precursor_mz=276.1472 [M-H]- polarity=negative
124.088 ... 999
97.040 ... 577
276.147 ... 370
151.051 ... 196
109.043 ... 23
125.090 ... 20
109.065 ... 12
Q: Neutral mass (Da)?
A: 277.1539
Q: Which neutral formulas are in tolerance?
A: C10H20FN5O3 (-2.0 ppm), C13H19N5O2 (+2.2 ppm), C11H24N3O3P (-3.8 ppm), C13H27NOS2 (+3.9 ppm), C12H23NO6 (+7.0 ppm); 9 CHNOPSFCl formulas within 10 ppm
Q: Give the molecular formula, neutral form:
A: C13H19N5O2
Q: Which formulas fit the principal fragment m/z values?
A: 151.051 C7H7N2O2-, 124.088 C6H10N3-, 97.040 C4H5N2O-
Q: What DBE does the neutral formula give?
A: 7
Q: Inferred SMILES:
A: CCc1nc(CC)n(CCC(=O)Nc2cc(C)on2)n1
Q: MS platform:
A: Bruker timsTOF Pro 2
Q: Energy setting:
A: 20 eV
Q: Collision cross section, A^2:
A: 173.0
